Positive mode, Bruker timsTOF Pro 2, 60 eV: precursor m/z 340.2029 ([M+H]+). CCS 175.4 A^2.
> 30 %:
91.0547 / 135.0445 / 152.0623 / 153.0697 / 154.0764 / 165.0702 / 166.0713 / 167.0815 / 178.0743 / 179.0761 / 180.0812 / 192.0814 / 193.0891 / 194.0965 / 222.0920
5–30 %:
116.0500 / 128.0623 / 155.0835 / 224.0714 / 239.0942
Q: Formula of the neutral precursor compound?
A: C20H25N3O2
Q: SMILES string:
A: CN1CCN(Cc2cccc(NCc3cccc(C(=O)O)c3)c2)CC1
